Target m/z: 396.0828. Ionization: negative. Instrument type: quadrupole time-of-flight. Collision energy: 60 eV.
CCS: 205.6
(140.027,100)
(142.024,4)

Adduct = [M-H]-
Formula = C22H20ClNO2S
Fragments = 140.027 C7H7ClN-
Name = N-(4-chloro-2-methylphenyl)-2-diphenylmethanesulfinylacetamide
Smiles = Cc1cc(Cl)ccc1NC(=O)CS(=O)C(c1ccccc1)c1ccccc1
